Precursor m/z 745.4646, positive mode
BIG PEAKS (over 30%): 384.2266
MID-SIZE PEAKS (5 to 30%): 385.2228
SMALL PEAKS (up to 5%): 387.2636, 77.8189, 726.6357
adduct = [2M+Na]+
formula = C20H31N3O3
fragments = 384.2266 C20H31N3NaO3+
instrument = Bruker timsTOF Pro 2
collision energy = 20 eV
ccs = 273.6
